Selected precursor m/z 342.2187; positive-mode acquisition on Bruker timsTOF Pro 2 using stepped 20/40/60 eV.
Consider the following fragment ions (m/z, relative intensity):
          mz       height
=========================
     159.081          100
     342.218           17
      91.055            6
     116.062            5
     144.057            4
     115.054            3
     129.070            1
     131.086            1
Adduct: [M+H]+
Formula: C20H27N3O2
Rdbe: 9
Smiles: Cc1cc2cc(CN3CCC(N4CCCNC4=O)CC3)oc2cc1C
